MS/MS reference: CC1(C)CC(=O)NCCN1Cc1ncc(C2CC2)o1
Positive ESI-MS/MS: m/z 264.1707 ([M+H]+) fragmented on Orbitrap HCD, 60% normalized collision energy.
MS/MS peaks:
{126.0918, 348}
{122.0605, 202}
{99.0555, 51}
{94.0654, 28}
{86.0603, 61}
{83.0493, 235}
{82.0653, 69}
{73.0762, 23}
{69.0336, 71}
{67.0543, 999}
{65.0387, 126}
{56.0496, 36}
{55.0543, 127}
{44.0496, 75}
{41.0387, 40}
